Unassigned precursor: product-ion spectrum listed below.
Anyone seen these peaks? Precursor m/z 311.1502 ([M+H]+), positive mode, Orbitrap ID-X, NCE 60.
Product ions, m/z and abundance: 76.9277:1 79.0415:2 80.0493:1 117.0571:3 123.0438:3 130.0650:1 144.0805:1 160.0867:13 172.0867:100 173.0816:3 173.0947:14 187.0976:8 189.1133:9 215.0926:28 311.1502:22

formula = C17H18N4O2
rdbe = 11
groups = amide, pyridine, furan, pyrazole
smiles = Cc1cc(C(=O)NCc2cc(-c3ccncc3)nn2C)c(C)o1
